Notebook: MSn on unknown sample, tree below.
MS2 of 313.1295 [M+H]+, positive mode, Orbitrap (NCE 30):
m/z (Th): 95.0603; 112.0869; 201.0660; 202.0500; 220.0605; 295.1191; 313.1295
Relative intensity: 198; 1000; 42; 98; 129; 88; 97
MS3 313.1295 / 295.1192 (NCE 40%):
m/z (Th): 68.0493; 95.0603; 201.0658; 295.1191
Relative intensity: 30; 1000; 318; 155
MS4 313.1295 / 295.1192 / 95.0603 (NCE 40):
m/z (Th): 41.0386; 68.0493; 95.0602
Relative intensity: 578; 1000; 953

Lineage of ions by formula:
C16H17N4O3+, minus H2O gives C16H15N4O2+, minus C11H8N2O2 gives C5H7N2+
1. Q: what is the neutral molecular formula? C16H16N4O3
2. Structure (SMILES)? COc1ccc2c(=O)c(C(=O)NCCc3cnc[nH]3)c[nH]c2c1
